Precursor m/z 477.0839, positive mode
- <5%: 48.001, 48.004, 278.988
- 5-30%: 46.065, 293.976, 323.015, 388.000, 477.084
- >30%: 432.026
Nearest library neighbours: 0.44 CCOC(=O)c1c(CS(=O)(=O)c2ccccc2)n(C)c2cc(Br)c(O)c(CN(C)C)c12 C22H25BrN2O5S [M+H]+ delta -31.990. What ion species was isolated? [M+H]+. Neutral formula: C22H25BrN2O3S. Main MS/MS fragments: 432.026 C20H19BrNO3S+; 388.000 C18H15BrNO2S+; 293.976 C12H9BrNO3+; 46.065 C2H8N+. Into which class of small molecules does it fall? Indoles and derivatives / Indolecarboxylic acids and derivatives. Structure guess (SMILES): CCOC(=O)c1c(CSc2ccccc2)n(C)c2cc(Br)c(O)c(CN(C)C)c12. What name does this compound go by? Arbidol. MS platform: Orbitrap ID-X. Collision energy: NCE 20.
